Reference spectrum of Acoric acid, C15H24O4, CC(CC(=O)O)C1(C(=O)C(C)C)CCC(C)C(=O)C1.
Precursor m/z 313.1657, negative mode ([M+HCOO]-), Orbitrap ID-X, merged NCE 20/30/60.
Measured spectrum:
181.1233: 100
267.1590: 84
85.0295: 45
138.0684: 23
109.0657: 11
163.1126: 5
111.0813: 3
143.0714: 2
249.1488: 2
139.0761: 2
